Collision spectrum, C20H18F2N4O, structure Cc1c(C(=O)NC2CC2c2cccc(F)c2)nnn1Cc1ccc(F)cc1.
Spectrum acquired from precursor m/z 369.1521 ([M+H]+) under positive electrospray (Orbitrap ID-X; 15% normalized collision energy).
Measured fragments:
- s, over 30%: 109.0447 135.0603 218.0725 236.0829
- m, 5 to 30%: 235.0990 247.0988 369.1512
- w, up to 5%: 162.0713 190.0661
